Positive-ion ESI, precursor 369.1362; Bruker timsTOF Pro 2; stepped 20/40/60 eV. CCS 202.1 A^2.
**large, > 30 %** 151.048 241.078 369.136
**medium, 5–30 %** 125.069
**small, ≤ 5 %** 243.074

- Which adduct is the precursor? [M+Na]+
- What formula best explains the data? C17H22N4O2S
- Proposed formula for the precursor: C17H22N4NaO2S+
- What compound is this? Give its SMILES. C(=O)(NCCNC(C)=O)Nc1nc(C)c(Cc2cccc(C)c2)s1
- Best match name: N-{2-[({4-methyl-5-[(3-methylphenyl)methyl]-1,3-thiazol-2-yl}carbamoyl)amino]ethyl}acetamide
